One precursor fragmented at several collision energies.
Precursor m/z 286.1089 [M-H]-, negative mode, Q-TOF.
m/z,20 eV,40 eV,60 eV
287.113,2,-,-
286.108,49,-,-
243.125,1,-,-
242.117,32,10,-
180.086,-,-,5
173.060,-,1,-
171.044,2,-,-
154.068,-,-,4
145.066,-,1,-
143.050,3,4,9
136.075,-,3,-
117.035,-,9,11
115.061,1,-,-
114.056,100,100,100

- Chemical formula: C16H17NO4
- Compound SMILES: c1ccc2cc(CCC(=O)N3CCCC3C(=O)O)oc2c1
